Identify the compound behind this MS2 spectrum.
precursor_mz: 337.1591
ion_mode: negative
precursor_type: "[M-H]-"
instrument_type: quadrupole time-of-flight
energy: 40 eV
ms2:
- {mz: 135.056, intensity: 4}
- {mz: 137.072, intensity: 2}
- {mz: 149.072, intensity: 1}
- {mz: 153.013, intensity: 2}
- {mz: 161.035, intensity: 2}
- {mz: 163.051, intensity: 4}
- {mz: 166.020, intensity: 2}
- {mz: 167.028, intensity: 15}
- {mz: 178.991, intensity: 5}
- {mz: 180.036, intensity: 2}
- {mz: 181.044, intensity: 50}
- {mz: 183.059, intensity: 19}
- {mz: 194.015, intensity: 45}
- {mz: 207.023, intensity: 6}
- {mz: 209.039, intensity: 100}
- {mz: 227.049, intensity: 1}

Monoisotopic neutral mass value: 338.1664
Which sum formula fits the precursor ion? C17H25N2O3S-
What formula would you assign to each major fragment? 209.039 C9H9N2O2S-; 194.015 C8H6N2O2S-; 183.059 C8H11N2OS-; 181.044 C8H9N2OS-; 167.028 C7H7N2OS-
From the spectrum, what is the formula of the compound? C17H26N2O3S
Deduced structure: CSc1nc(C)c(CCC(=O)OC2CCCCCCC2)c(=O)[nH]1
